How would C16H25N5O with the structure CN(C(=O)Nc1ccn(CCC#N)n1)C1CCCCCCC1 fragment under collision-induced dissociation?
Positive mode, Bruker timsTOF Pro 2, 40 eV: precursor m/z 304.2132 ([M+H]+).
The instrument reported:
over 30%: [163.0621 [C7H7N4O+]	137.0829 [C6H9N4+]	110.0353 [C4H4N3O+]	84.0562 [C3H6N3+]	69.0704 [C5H9+]]
5 to 30%: [194.1038 [C8H12N5O+]	176.0934 [C8H10N5+]	123.0661 [C5H7N4+]	121.0297	96.0555 [C4H6N3+]]
up to 5%: [111.1173 [C8H15+]	82.0408 [C3H4N3+]]
Ion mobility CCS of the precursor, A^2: 179.9
